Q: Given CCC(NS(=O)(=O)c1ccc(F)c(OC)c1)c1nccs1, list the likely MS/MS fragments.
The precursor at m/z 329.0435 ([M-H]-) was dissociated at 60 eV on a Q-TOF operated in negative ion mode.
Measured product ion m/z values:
83.9907 | 0.527 <C3H2NS->; 88.0372 | 0.100; 89.0020 | 0.103 <C6HO->; 89.0083 | 0.076; 90.0115 | 0.045 <C6H2O->; 98.0180 | 0.041; 110.0167 | 1.000; 125.0412 | 0.533 <C7H6FO->; 174.9867 | 0.038 <C6H4FO3S->.
Ion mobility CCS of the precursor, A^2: 178.1
